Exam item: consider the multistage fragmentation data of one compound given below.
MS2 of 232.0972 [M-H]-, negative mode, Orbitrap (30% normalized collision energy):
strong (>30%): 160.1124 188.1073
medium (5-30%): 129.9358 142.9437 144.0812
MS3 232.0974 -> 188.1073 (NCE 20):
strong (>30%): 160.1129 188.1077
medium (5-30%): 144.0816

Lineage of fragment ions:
C13H14NO3- -(CO2)-> C12H14NO-
{"formula": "C13H15NO3", "smiles": "Cc1ccc(N2CCC(C(=O)O)C2=O)cc1C", "name": "1-(3,4-dimethylphenyl)-2-oxopyrrolidine-3-carboxylic acid"}
